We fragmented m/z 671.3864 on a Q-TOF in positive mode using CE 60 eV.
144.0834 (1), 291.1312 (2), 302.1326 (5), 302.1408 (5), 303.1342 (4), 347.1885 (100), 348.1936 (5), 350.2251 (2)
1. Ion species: [2M+Na]+
2. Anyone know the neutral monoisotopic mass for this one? 324.1984
3. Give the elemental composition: C16H28N4OS
4. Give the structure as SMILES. Cc1cc(C(=O)NCC2(N(C)C)CCSC2)nn1C(C)(C)C
5. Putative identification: 1-tert-butyl-N-{[3-(dimethylamino)thiolan-3-yl]methyl}-5-methyl-1H-pyrazole-3-carboxamide
